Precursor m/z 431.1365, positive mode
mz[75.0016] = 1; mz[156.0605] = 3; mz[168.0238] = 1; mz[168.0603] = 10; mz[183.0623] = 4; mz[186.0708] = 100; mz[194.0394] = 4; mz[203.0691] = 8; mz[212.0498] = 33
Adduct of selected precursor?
[M+H]+
Monoisotopic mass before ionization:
430.1286
What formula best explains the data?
C18H21F3N4O3S
Name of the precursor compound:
1-{2-methoxy-1-[3-(trifluoromethyl)phenyl]ethyl}-3-[5-(oxan-4-yl)-1,3,4-thiadiazol-2-yl]urea
Elucidated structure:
COCC(NC(=O)Nc1nnc(C2CCOCC2)s1)c1cccc(C(F)(F)F)c1
Instrument:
Bruker timsTOF Pro 2
CE:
40 eV
Collision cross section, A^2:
203.7
